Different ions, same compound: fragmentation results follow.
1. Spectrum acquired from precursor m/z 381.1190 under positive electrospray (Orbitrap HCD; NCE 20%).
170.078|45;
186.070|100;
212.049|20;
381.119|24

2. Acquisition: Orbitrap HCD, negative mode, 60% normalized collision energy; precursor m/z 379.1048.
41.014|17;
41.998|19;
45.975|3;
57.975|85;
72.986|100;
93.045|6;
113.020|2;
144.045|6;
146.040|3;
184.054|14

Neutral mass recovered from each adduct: 380.1117 from 381.1190 as [M+H]+, 380.1121 from 379.1048 as [M-H]-.
Formula	C17H18F2N4O2S
Fragments	from the [M-H]- precursor, 41.998 CNO-, 41.014 CHN2-
Smiles	O=C(Nc1nnc(C2CCOCC2)s1)NC1CC1c1c(F)cccc1F
